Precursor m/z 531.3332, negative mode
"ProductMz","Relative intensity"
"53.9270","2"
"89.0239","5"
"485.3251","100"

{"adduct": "[M+HCOO]-", "formula": "C30H46O5", "fragments": "485.3251 C30H45O5-", "class": "Prenol lipids", "np_class": "Terpenoids; Triterpenoids", "smiles": "C=C(C)C1CCC2(C(=O)O)CCC3(C(=O)O)C(CCC4C5(C)CCC(O)C(C)(C)C5CCC43C)C12", "reported_from": "Heteropanax fragrans", "instrument": "Orbitrap ID-X", "collision_energy": "NCE 20"}
